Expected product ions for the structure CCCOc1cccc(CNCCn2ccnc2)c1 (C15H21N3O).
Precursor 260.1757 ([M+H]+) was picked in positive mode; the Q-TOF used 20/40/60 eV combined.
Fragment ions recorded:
| m/z | rel. int. |
|---|---|
| 260.176 | 61 |
| 192.139 | 643 |
| 149.097 | 999 |
| 107.050 | 507 |
| 93.071 | 24 |
| 91.055 | 38 |
| 79.055 | 86 |
| 77.039 | 174 |
CCS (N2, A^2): 159.2
